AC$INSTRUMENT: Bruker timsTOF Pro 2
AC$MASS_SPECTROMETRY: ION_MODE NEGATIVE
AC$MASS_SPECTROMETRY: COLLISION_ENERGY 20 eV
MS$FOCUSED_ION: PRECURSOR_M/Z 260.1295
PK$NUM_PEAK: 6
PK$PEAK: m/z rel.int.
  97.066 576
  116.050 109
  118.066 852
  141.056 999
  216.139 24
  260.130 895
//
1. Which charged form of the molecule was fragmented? [M-H]-
2. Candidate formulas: C15H19NO3 (+1.1 ppm), C13H21F2NS (+1.9 ppm), C8H16FN7O2 (+7.0 ppm); 9 CHNOPSFCl formulas within 10 ppm
3. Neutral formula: C15H19NO3
4. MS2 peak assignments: 141.056 C7H9O3-; 118.066 C8H8N-; 116.050 C8H6N-; 97.066 C6H9O-
5. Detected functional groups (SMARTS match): carboxylic acid; amide; benzene ring
6. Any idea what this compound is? 5-(2,3-dihydro-1H-indol-1-yl)-3,3-dimethyl-5-oxopentanoic acid
7. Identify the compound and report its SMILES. CC(C)(CC(=O)O)CC(=O)N1CCc2ccccc21
